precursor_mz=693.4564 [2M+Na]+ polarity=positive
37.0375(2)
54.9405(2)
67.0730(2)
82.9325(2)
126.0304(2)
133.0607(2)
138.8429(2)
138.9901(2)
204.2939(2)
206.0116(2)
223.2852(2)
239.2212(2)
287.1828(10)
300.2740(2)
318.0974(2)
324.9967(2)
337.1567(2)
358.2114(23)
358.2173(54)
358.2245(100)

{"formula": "C17H29N5O2", "precursor_ion": "C34H58N10NaO4+", "groups": "secondary amine; urea; piperidine; pyrazole", "name": "N-ethyl-4-{[(2R,3S)-2-(1-methyl-1H-pyrazol-4-yl)oxan-3-yl]amino}piperidine-1-carboxamide", "smiles": "C1COC(c2cnn(C)c2)C(NC2CCN(C(=O)NCC)CC2)C1", "instrument": "Bruker timsTOF Pro 2", "collision_energy": "20/40/60 eV combined", "ccs": "262.8"}
